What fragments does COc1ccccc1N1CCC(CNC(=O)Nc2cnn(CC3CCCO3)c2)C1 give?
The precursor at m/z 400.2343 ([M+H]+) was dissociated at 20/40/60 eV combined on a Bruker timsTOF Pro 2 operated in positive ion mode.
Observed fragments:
mz = [400.235,233.129,207.150,194.093,190.123,188.108,136.076,121.053]
intensity = [62,100,22,31,19,12,19,9]
ann = ["C21H30N5O3+","C13H17N2O2+","C12H19N2O+","C9H12N3O2+","C12H16NO+","C12H14NO+","C8H10NO+","C5H5N4+"]
Ion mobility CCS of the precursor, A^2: 203.8
